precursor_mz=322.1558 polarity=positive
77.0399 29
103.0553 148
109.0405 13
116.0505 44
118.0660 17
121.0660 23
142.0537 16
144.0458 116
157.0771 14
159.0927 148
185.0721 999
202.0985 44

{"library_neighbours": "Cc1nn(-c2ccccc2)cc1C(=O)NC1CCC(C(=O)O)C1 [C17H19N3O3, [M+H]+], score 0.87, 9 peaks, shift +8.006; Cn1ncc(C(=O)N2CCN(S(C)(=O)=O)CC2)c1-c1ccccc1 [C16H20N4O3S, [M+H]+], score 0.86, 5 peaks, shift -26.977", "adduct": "[M+H]+", "formula": "C19H19N3O2", "diagnostic_ions": "77.0399 = phenyl", "groups": "amide, alcohol, benzene ring, pyrazole", "smiles": "c1ccccc1C(CO)NC(=O)c1cn(-c2ccccc2)nc1C", "name": "N-(2-hydroxy-1-phenylethyl)-3-methyl-1-phenyl-1H-pyrazole-4-carboxamide", "instrument": "Bruker timsTOF Pro 2", "collision_energy": "40 eV", "ccs": "184.4"}
